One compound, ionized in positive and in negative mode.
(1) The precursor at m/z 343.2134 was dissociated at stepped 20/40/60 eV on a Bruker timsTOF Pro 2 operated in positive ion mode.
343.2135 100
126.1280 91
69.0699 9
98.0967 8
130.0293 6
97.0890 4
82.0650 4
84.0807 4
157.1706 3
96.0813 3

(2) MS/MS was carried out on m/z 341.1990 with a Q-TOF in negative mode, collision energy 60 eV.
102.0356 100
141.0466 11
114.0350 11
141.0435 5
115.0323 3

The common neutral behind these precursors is 342.2061 from 343.2134 as [M+H]+; 342.2063 from 341.1990 as [M-H]-.
Q: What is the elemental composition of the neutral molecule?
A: C19H26N4O2
Q: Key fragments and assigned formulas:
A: from the [M+H]+ precursor, 130.0293 C8H4NO+, 126.1280 C8H16N+, 98.0967 C6H12N+, 97.0890 C6H11N+, 69.0699 C5H9+
Q: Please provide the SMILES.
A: CCN1CCC(N(C)C(=O)CNC(=O)c2ccc(C#N)cc2)C(C)C1
